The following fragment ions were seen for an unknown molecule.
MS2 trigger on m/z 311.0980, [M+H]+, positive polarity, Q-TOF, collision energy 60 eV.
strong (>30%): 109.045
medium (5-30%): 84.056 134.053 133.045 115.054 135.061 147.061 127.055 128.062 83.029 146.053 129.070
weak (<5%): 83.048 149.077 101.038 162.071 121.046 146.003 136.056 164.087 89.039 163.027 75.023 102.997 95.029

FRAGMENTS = 134.053 C9H7F+, 109.045 C7H6F+, 84.056 C3H6N3+
FORMULA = C13H15FN4O2S
RDBE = 8
GROUPS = sulfonamide, benzene ring, pyrrolidine, aryl fluoride
SMILES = Cn1cnnc1S(=O)(=O)N1CCC(c2cccc(F)c2)C1
